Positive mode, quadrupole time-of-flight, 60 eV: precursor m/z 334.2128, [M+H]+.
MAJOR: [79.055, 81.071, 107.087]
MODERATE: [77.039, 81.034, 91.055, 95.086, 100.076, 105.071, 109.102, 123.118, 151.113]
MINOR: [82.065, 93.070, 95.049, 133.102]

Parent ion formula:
C18H28N3O3+
Fragment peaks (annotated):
107.087 C8H11+; 81.071 C6H9+; 79.055 C6H7+
What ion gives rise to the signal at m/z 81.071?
C6H9+
Diagnostic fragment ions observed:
100.076 = methylene-morpholinium
What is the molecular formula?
C18H27N3O3
Total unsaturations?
7
Which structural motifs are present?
amide; morpholine
Propose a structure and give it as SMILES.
Cc1noc(C2C(C)OCCN2C(=O)C=C2CCC(C)(C)CC2)n1
